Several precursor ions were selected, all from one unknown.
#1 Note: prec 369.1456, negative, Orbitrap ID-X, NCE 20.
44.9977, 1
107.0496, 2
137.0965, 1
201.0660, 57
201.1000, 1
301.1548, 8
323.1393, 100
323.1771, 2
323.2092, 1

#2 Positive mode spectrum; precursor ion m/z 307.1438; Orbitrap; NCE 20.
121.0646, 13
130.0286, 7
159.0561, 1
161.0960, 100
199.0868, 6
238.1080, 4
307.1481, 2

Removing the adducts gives 324.1474 from 369.1456 as [M+HCOO]-, 324.1471 from 307.1438 as [M+H-H2O]+.
{"formula": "C19H20N2O3", "fragments": "from the [M+HCOO]- precursor, 323.1393 C19H19N2O3-; 201.0660 C11H9N2O2-", "smiles": "COc1ccc(CC(C)(O)CNC(=O)c2cccc(C#N)c2)cc1"}
